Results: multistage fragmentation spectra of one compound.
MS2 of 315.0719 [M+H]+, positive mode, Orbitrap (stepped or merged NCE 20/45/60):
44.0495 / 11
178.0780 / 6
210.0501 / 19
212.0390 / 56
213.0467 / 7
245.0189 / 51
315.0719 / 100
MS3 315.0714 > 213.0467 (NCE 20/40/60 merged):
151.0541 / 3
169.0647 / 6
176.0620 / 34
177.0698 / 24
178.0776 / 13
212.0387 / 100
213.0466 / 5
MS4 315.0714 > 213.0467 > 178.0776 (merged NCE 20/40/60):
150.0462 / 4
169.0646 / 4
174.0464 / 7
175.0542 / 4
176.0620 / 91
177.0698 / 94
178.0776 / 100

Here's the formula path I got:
C17H16ClN2S+ -(C3H6N2S)-> C14H10Cl+ -(Cl)-> C14H10+
FORMULA	C17H15ClN2S
SMILES	Clc1ccc2c(c1)C(C1=NCCN1)c1ccccc1CS2
